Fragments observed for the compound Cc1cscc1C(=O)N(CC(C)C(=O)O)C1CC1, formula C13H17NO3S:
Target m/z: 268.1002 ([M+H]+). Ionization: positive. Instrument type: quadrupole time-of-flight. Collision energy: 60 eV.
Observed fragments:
- STRONG: 97.0106, 125.0058
- MEDIUM: 68.9792, 99.0062
- WEAK: 70.9951
